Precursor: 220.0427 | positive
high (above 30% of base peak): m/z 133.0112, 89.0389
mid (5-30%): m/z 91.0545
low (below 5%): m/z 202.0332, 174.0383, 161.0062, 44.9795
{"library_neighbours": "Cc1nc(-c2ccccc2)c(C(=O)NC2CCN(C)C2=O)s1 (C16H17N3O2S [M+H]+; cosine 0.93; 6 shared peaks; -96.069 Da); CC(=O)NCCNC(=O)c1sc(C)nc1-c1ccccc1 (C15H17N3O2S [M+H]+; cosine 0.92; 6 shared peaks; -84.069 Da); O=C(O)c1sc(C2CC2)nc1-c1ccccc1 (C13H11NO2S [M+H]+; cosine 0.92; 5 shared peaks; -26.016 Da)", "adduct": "[M+H]+", "neutral_mass": "219.0354", "candidate_formulas": "C11H9NO2S (+0.1 ppm), C6H10ClN5S (+4.0 ppm), C6H12F3NS2 (-4.1 ppm); 5 CHNOPSFCl formulas within 5 ppm", "formula": "C11H9NO2S", "precursor_ion": "C11H10NO2S+", "groups": "carboxylic acid, benzene ring, thiazole", "smiles": "Cc1nc(-c2ccccc2)c(C(=O)O)s1", "instrument": "Orbitrap ID-X", "collision_energy": "NCE 60"}
